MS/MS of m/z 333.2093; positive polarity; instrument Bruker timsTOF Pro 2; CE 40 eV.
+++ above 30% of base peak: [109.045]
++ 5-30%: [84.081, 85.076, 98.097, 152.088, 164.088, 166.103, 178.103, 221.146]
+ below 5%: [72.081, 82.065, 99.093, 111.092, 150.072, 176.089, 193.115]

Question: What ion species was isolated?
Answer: [M+H]+
Question: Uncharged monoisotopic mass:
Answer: 332.2012
Question: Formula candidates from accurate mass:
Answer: C18H25FN4O (+2.4 ppm), C8H23F3N10O (+3.6 ppm), C13H25F5N4 (+6.3 ppm), C17H29FO5 (+6.4 ppm), C17H33ClN2S (-9.9 ppm); 22 CHNOPSFCl formulas within 10 ppm
Question: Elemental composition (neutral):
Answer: C18H25FN4O
Question: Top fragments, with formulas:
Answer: 221.146 C13H18FN2+, 178.103 C11H13FN+, 164.088 C10H11FN+, 152.088 C9H11FN+, 109.045 C7H6F+, 98.097 C6H12N+, 85.076 C4H9N2+, 84.081 C5H10N+
Question: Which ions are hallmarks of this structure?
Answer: 109.045 = fluorobenzyl
Question: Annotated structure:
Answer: CCCc1noc(CN2CCCN(Cc3ccc(F)cc3)CC2)n1
